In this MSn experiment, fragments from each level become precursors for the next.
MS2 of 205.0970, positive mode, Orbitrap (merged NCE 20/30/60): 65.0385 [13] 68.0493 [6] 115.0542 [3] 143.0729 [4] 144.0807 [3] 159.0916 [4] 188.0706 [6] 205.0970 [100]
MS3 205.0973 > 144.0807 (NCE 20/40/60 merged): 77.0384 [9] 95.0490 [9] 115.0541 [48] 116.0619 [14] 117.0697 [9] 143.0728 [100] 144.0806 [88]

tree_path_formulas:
C11H13N2O2+ -(CH3NO2)-> C10H10N+
How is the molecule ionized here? [M+H]+
MolecularFormula: C11H12N2O2
Which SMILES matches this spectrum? O=C(O)c1ccc(NC2=NCCC2)cc1
What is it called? 4-[(3,4-dihydro-2H-pyrrol-5-yl)amino]benzoic acid
